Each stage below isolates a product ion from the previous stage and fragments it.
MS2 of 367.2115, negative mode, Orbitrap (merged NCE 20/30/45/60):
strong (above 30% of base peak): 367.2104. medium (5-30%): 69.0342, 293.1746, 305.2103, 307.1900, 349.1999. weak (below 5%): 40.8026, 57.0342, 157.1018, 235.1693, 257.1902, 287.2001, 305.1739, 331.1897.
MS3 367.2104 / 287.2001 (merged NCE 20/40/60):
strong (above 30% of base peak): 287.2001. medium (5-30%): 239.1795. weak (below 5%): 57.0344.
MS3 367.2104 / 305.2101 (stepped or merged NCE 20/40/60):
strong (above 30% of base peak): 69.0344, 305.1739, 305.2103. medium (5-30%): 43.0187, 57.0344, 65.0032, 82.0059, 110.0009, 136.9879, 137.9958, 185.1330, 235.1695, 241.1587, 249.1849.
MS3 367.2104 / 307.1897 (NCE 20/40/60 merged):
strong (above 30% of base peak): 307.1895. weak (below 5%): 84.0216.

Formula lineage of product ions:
C20H31O6-, minus CH4O4 gives C19H27O2-
C20H31O6-, minus CH2O3 gives C19H29O3-
C20H31O6-, minus C2H4O2 gives C18H27O4-
- Which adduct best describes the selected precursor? [M-H]-
- What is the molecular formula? C20H32O6
- Class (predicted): Lipids and lipid-like molecules > Prenol lipids > Diterpenoids
- Which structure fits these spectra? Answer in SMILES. C=C1CCC2C(C)(CO)C(O)CCC2(C)C1CC=C(C(=O)O)C(O)CO
